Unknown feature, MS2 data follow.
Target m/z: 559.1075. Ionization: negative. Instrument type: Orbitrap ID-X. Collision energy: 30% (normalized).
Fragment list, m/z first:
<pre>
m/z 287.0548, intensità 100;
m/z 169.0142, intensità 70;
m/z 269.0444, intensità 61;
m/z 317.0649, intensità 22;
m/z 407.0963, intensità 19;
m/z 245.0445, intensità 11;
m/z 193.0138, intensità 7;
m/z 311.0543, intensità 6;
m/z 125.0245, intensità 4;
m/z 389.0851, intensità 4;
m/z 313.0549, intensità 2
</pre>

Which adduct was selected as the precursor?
[M-H]-
Monoisotopic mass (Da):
560.1166
Ion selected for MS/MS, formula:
C26H23O14-
Elemental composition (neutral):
C26H24O14
Which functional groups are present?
ester; ketone; phenol; alcohol; benzene ring
What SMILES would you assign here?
O=C(OC1C(c2c(O)cc(O)c(C(=O)c3ccc(O)cc3)c2O)OC(CO)C(O)C1O)c1cc(O)c(O)c(O)c1
